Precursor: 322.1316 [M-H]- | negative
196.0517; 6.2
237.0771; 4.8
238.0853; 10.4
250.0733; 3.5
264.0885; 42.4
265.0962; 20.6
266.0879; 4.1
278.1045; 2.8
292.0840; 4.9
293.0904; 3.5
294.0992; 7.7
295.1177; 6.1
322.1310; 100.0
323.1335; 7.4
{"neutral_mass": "323.1382", "candidate_formulas": "C9H19ClFN9O (+1.1 ppm), C17H17N5O2 (+2.0 ppm), C9H18F5N5O2 (+2.5 ppm), C11H19F2N5O4 (-5.1 ppm); 35 CHNOPSFCl formulas within 10 ppm", "formula": "C17H17N5O2", "fragments": "295.1177 C16H15N4O2-, 294.0992 C15H12N5O2-, 293.0904 C15H11N5O2-, 292.0840 C15H10N5O2-, 264.0885 C14H10N5O-, 250.0733 C13H8N5O-, 237.0771 C13H9N4O-", "smiles": "CCN1C(=O)CCc2cc(Nc3ncnc4onc(C)c34)ccc21", "instrument": "Bruker timsTOF Pro 2", "collision_energy": "20/40/60 eV combined", "ccs": "181.7"}
